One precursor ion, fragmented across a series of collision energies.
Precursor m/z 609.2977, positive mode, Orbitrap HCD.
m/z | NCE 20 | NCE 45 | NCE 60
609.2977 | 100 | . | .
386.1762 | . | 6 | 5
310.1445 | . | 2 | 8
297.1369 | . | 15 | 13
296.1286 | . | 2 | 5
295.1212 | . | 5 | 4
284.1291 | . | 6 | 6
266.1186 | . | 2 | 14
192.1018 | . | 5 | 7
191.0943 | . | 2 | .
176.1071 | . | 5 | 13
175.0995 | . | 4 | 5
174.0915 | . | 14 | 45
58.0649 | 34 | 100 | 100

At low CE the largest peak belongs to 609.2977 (C37H41N2O6+); by high CE, 58.0649 (C3H8N+) is largest.
What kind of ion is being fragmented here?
[M]+
So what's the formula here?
C37H41N2O6+
SMILES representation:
COc1cc2c3cc1Oc1cc(ccc1O)CC1c4c(cc(OC)c(O)c4Oc4ccc(cc4)CC3N(C)CC2)CC[N+]1(C)C
Structure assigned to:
tubocurarine chloride
